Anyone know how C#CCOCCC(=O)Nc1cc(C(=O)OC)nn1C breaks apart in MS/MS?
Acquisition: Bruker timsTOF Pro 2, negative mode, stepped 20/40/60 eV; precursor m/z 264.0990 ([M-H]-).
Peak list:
(83.050,0.046); (139.039,0.077); (140.047,0.036); (152.047,0.050); (154.062,0.363); (166.026,0.039); (178.063,0.195); (190.062,0.042); (192.078,0.168); (208.073,0.861); (224.068,0.071); (264.099,1.000)
